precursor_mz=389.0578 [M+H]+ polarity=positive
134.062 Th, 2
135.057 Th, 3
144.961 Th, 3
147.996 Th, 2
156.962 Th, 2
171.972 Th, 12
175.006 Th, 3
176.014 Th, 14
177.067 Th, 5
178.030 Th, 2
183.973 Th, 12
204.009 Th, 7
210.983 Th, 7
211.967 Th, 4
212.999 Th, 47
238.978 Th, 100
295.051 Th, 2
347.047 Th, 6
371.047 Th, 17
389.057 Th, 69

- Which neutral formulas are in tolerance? C18H14Cl2N4O2 (+2.9 ppm), C14H12ClF3N6S (+5.3 ppm), C9H13ClF3N8O2P (-8.9 ppm); 231 CHNOPSFCl formulas within 10 ppm
- Write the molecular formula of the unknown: C18H14Cl2N4O2
- Which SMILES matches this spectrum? CC(=O)Nc1cccc(NC(=O)c2cnn(-c3ccc(Cl)cc3Cl)c2)c1
- Instrument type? Bruker timsTOF Pro 2
- Which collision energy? stepped 20/40/60 eV
- CCS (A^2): 205.0
